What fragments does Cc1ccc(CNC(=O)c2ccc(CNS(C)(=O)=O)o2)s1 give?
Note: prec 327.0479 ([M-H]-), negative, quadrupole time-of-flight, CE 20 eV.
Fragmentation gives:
major [over 30%]: 78.9864 / 327.0476. moderate [5 to 30%]: 93.9969 / 174.0230 / 220.0431. minor [up to 5%]: 63.9629 / 96.0463 / 109.0170 / 217.0275 / 263.0865.
CCS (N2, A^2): 180.3
